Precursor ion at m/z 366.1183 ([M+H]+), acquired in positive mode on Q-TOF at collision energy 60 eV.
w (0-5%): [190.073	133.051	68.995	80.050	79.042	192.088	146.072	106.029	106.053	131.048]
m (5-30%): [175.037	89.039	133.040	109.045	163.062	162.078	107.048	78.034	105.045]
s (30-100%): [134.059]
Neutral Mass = 365.1100
Precursor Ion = C16H15F3N5O2+
Fragments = 175.037 C8H6F3O+, 134.059 C8H8NO+, 89.039 C7H5+
Diagnostic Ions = 107.048 = hydroxybenzyl
Formula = C16H14F3N5O2
Rdbe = 11
Groups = amide; benzene ring; pyridine; trifluoromethyl
Smiles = CN(Cc1ccc(OC(F)(F)F)cc1)C(=O)c1cnc2c(c1)nnn2C
